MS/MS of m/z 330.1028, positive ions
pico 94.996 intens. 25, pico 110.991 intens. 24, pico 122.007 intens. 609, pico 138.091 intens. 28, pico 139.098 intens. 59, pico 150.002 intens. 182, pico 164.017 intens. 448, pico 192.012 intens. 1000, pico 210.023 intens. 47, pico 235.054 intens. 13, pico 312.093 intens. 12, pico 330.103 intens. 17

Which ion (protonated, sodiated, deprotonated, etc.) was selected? [M+H]+. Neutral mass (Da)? 329.0946. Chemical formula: C15H15N5O2S. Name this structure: 5-methyl-4-{3-methyl-5H,6H,7H,8H-[1,2,4]triazolo[4,3-a]pyrazine-7-carbonyl}-2-(thiophen-2-yl)-1,3-oxazole. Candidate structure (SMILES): Cc1oc(-c2cccs2)nc1C(=O)N1CCn2c(C)nnc2C1. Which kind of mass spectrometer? Bruker timsTOF Pro 2. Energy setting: 40 eV. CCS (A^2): 179.7.
